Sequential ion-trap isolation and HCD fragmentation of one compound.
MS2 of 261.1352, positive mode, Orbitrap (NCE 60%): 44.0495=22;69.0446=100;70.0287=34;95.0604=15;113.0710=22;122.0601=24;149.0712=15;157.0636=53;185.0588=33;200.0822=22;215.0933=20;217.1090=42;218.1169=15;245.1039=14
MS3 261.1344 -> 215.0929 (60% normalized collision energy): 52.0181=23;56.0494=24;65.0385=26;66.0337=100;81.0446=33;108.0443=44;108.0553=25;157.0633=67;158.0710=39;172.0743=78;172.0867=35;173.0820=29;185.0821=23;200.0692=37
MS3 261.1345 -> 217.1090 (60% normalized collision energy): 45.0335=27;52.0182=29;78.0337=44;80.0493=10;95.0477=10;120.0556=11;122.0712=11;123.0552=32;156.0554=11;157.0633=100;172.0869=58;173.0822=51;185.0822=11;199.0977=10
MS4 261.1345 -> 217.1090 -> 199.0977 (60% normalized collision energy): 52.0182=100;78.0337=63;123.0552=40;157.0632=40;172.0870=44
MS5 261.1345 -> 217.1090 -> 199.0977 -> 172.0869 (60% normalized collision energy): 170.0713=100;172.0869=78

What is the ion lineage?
C13H17N4O2+ -(C2H6O)-> C11H11N4O+
C13H17N4O2+ -(C2H4O)-> C11H13N4O+ -(H2O)-> C11H11N4+ -(CHN)-> C10H10N3+
Question: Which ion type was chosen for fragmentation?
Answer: [M+H]+
Question: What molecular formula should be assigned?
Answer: C13H16N4O2
Question: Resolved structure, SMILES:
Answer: COc1ccc(Nc2nccc(NCCO)n2)cc1
Question: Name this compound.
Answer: Cardiogenol C
